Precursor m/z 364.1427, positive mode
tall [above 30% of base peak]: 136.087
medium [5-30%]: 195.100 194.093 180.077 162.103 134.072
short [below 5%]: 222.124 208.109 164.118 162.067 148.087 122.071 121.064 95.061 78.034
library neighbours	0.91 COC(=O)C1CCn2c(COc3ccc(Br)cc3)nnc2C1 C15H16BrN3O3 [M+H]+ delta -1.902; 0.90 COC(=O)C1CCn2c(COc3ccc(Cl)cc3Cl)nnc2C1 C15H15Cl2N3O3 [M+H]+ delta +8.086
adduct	[M+H]+
candidate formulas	C18H22ClN3O3 (+1.3 ppm), C11H19ClFN9O2 (+5.5 ppm), C16H21ClF3N3O (+8.0 ppm), C14H18ClN9O (+8.6 ppm), C12H21N5O8 (-9.9 ppm); 89 CHNOPSFCl formulas within 10 ppm
formula	C18H22ClN3O3
smiles	COC(=O)C1CCn2c(CCCOc3ccc(Cl)cc3C)nnc2C1
instrument	Bruker timsTOF Pro 2
collision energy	60 eV
ccs	180.9
